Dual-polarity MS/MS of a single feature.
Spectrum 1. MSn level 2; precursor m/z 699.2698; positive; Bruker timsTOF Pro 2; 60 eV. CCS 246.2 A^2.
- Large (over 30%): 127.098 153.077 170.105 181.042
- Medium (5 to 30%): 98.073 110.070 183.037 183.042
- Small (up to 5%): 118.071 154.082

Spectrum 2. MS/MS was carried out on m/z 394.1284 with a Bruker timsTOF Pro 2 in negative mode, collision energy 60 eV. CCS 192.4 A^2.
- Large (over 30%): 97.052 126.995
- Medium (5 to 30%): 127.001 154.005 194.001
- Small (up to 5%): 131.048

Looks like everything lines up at 349.1313 from 699.2698 as [2M+H]+, 349.1302 from 394.1284 as [M+HCOO]- neutral.
Formula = C16H20ClN5O2
Fragments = from the [2M+H]+ precursor, 170.105 C6H12N5O+; 153.077 C6H9N4O+; 127.098 C5H11N4+; 110.070 C5H8N3+; 98.073 C4H8N3+
Smiles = CCn1cnnc1CNC(=O)NC1CCCOc2cc(Cl)ccc21
Name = 1-(8-chloro-2,3,4,5-tetrahydro-1-benzoxepin-5-yl)-3-[(4-ethyl-4H-1,2,4-triazol-3-yl)methyl]urea
